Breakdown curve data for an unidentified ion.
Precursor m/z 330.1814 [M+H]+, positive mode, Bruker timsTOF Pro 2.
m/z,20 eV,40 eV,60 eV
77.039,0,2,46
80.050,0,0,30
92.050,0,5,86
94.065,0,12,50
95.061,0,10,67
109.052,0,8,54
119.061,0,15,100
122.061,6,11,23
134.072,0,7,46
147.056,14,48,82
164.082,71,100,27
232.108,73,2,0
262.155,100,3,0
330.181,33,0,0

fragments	262.155 C14H20N3O2+, 232.108 C12H14N3O2+, 164.082 C8H10N3O+, 147.056 C8H7N2O+, 122.061 C7H8NO+, 109.052 C6H7NO+, 95.061 C5H7N2+, 94.065 C6H8N+
formula	C18H23N3O3
smiles	CC(C)(C)CC(=O)Nc1ccc(OCc2noc(C3CC3)n2)cc1
